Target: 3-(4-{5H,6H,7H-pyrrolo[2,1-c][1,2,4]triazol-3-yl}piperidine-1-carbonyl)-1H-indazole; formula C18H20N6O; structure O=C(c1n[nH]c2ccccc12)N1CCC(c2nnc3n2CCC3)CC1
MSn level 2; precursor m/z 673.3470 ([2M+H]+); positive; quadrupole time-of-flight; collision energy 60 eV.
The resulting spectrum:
big peaks, >30% | 193.145 [C10H17N4+],337.177 [C18H21N6O+]
mid-size peaks, 5-30% | 145.040 [C8H5N2O+],219.123 [C11H15N4O+]
